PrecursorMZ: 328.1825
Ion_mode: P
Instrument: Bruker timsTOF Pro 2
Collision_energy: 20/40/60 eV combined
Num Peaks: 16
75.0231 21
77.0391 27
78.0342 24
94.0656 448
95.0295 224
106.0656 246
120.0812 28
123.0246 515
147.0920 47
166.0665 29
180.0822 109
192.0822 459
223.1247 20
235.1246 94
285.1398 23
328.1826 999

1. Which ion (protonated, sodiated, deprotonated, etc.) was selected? [M+H]+
2. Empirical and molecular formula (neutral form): C19H22FN3O
3. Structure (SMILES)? Cc1cnccc1CN1CCCN(C(=O)c2cccc(F)c2)CC1
